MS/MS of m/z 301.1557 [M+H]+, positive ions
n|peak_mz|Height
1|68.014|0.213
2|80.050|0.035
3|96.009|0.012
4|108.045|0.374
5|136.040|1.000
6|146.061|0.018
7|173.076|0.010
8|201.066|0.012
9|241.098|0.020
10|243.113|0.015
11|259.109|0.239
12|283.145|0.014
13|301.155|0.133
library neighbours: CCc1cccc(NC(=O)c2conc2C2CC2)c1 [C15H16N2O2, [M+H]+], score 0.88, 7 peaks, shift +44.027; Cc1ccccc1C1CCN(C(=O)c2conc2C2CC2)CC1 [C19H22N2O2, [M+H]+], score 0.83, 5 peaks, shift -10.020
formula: C17H20N2O3
fragments: 259.109 C14H15N2O3+; 136.040 C7H6NO2+; 108.045 C6H6NO+; 80.050 C5H6N+; 68.014 C3H2NO+
neutral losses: C3H6 (propene) to 259.109
groups: amide, phenol, benzene ring
smiles: Cc1cc(O)c(C(C)C)cc1NC(=O)c1conc1C1CC1
name: 3-cyclopropyl-N-[4-hydroxy-2-methyl-5-(propan-2-yl)phenyl]-1,2-oxazole-4-carboxamide
instrument: Bruker timsTOF Pro 2
collision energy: stepped 20/40/60 eV
ccs: 174.6
